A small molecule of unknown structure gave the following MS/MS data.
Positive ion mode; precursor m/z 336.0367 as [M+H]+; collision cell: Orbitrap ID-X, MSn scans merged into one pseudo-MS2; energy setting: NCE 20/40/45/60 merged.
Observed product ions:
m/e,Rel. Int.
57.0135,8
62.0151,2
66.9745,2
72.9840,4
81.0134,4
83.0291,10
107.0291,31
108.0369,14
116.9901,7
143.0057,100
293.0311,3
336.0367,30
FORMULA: C15H11ClFN3OS
SMILES: Cc1cccn2c(=O)nc(SCc3c(F)cccc3Cl)nc12
